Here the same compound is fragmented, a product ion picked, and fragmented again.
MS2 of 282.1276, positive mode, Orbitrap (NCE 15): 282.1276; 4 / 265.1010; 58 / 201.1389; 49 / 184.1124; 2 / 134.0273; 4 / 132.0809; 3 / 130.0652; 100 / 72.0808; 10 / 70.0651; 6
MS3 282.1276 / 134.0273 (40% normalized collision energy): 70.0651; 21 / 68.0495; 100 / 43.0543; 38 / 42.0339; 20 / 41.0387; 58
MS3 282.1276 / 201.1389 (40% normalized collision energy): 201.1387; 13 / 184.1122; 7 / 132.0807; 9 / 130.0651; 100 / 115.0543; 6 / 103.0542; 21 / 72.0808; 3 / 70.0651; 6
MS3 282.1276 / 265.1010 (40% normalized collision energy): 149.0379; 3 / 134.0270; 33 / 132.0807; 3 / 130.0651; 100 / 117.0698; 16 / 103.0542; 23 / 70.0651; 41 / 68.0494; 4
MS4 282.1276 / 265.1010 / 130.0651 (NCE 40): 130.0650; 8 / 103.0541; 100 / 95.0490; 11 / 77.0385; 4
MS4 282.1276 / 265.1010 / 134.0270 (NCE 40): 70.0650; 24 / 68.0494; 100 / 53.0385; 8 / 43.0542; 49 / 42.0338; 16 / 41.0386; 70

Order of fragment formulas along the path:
C13H20N3O2S+, minus C9H12N2 gives C4H8NO2S+
C13H20N3O2S+, minus H3N gives C13H17N2O2S+, minus C4H9NO2S gives C9H8N+
C13H20N3O2S+, minus H3N gives C13H17N2O2S+, minus C9H9N gives C4H8NO2S+
Q: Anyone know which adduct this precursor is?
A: [M+H]+
Q: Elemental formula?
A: C13H19N3O2S
Q: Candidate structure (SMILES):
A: NC1c2ccccc2CC1NS(=O)(=O)N1CCCC1
